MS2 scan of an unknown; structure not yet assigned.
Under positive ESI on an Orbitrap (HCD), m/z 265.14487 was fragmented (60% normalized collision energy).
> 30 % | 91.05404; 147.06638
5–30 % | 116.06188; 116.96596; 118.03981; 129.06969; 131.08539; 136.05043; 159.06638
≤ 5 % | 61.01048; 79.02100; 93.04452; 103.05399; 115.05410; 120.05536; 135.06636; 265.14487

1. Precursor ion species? [M+H-2H2O]+
2. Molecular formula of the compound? C16H20N4O2
3. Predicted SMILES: N1C(=O)CCCC1C(=O)Nc1nc2ccccc2n1CCC
